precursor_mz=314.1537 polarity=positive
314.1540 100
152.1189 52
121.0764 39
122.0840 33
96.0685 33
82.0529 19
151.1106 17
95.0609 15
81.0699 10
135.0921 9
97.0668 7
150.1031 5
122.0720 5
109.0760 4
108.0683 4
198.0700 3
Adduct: [M+H]+
Formula: C14H23N3O3S
Rdbe: 5
Groups: sulfonamide, imidazole
Smiles: O=S(=O)(CCC1CCCO1)NCC1CCc2nccn2C1
Instrument: Bruker timsTOF Pro 2
Collision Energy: 40 eV
Ccs: 168.1
